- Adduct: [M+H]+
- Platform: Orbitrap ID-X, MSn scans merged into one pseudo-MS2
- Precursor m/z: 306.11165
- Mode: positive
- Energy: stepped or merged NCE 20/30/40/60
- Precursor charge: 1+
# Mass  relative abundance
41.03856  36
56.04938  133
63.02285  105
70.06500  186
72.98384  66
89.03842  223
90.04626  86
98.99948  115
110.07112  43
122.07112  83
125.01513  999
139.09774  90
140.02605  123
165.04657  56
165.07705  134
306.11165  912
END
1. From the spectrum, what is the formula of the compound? C14H16ClN5O
2. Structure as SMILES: O=C(NCc1ccc(Cl)cc1)N1CC(Cn2ccnn2)C1
